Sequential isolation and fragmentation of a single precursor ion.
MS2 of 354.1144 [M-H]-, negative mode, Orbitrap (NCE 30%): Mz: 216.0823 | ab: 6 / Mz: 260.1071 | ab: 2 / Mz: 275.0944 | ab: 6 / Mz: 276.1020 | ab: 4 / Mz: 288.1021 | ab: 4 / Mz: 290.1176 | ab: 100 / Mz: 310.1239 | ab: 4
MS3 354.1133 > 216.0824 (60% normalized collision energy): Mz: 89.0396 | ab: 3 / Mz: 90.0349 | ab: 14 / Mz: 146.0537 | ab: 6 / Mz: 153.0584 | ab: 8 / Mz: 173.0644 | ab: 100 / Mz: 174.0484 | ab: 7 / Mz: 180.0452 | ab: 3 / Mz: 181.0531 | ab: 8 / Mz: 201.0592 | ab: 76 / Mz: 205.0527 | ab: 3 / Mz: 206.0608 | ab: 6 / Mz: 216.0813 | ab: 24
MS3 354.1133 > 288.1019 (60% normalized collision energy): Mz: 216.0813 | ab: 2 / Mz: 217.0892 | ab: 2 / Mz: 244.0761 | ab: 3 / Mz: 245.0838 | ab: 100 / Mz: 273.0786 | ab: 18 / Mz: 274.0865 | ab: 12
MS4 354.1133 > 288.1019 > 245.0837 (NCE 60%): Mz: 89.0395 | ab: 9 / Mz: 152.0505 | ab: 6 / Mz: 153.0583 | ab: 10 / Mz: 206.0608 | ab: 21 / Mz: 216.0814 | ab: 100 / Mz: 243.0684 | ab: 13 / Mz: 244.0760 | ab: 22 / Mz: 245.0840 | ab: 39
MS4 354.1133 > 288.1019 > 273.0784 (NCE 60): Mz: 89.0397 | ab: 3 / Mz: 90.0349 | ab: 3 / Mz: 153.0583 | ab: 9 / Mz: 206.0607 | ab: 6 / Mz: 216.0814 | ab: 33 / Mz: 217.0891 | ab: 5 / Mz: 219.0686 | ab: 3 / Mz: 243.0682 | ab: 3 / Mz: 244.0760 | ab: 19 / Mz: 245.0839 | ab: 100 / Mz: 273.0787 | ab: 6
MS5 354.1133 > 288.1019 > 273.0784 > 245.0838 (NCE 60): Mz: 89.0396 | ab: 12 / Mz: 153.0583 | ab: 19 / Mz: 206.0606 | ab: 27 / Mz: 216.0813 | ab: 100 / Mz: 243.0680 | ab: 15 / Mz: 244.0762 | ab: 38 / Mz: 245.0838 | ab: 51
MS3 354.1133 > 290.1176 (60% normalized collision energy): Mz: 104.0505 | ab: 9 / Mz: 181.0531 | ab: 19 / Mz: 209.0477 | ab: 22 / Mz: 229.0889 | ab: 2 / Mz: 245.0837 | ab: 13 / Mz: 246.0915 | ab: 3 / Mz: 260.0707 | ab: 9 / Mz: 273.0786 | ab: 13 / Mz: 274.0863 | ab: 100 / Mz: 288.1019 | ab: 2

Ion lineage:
C20H17FNO4- -(CH3FO2)-> C19H14NO2- -(C2H3O)-> C17H11NO-
C20H17FNO4- -(CH3FO2)-> C19H14NO2- -(CH3)-> C18H11NO2- -(CO)-> C17H11NO-
C20H17FNO4- -(CHFO2)-> C19H16NO2-
Identify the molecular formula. C20H18FNO4
Which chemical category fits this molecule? Benzene and substituted derivatives / Biphenyls and derivatives
Which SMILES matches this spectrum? COc1cccc(-c2ccc(NC(=O)C3=C(C(=O)O)CCC3)c(F)c2)c1
So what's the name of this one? Vidofludimus
